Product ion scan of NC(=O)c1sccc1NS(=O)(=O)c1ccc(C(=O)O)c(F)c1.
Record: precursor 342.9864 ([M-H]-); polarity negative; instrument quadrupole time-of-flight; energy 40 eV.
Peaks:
peak	M/Z	norm. int. [%]
1	98.0071	74.6
2	111.0250	14.3
3	141.0162	9.8
4	158.0403	16.4
5	158.9912	23.7
6	160.0568	12.7
7	160.9607	15.9
8	161.9678	20.4
9	171.0159	12.8
10	172.0221	38.2
11	192.0289	72.0
12	255.9919	100.0
